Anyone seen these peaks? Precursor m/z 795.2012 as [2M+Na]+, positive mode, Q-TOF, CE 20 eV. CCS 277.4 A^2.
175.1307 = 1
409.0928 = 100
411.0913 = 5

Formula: C18H18N4O4S
